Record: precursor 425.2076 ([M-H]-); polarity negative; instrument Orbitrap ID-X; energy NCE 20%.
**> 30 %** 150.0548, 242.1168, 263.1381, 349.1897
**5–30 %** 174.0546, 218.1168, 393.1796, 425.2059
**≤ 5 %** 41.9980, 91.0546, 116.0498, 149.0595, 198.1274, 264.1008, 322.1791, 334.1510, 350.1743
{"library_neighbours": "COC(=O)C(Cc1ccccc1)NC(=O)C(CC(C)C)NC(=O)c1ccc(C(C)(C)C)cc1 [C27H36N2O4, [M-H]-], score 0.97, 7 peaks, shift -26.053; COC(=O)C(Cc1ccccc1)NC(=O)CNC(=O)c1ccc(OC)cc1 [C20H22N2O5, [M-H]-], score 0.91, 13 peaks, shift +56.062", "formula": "C24H30N2O5", "fragments": "393.1796 C23H25N2O4-; 263.1381 C14H19N2O3-; 242.1168 C15H16NO2-; 218.1168 C13H16NO2-; 174.0546 C10H8NO2-; 150.0548 C8H8NO2-", "diagnostic_ions": "41.9980 = cyanate", "smiles": "COC(=O)C(Cc1ccccc1)NC(=O)C(CC(C)C)NC(=O)c1ccc(OC)cc1"}
